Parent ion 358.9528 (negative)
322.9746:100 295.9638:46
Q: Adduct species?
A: [M+Cl]-
Q: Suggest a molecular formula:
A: C9H8BrF3N4O
Q: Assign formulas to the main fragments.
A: 322.9746 C9H7BrF3N4O-, 295.9638 C8H6BrF3N3O-
Q: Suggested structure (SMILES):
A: Cc1c(Br)c(C(F)(F)F)nn1CC(=O)NCC#N
Q: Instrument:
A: Orbitrap ID-X
Q: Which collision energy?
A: NCE 20%
